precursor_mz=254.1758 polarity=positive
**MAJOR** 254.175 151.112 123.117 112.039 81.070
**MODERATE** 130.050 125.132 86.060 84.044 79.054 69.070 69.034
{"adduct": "[M+H-H2O]+", "formula": "C14H25NO4", "fragments": "112.039 C5H6NO2+, 86.060 C4H8NO+, 81.070 C6H9+, 69.070 C5H9+, 69.034 C4H5O+", "rdbe": "3", "smiles": "O(CC(=O)NC(C(=O)O)C(C)CC)C1CCCCC1", "instrument": "Bruker timsTOF Pro 2", "collision_energy": "20/40/60 eV combined", "ccs": "158.7"}
